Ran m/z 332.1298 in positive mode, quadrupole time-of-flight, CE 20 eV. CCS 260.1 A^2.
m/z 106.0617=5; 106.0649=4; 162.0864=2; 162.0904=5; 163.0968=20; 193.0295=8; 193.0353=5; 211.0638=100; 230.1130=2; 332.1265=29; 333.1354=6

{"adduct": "[M+Na]+", "neutral_mass": "309.1399", "formula": "C16H23NO3S", "precursor_ion": "C16H23NNaO3S+", "groups": "amide, methoxy, benzene ring", "smiles": "COc1cccc(CS(=O)C(C)C(=O)NC2CCCC2)c1", "name": "N-cyclopentyl-2-[(3-methoxyphenyl)methanesulfinyl]propanamide"}
